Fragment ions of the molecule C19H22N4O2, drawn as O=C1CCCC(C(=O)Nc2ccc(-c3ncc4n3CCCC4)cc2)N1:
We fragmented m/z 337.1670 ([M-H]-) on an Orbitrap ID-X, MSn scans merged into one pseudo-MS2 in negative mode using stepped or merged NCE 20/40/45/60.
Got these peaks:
strong (>30%): 183.080 [C11H9N3-] 212.119 [C13H14N3-] 337.167 [C19H21N4O2-]
medium (5-30%): 41.998 [CNO-] 117.046 [C7H5N2-] 184.088 [C11H10N3-]
weak (<5%): 96.045 [C5H6NO-] 211.111 [C13H13N3-]
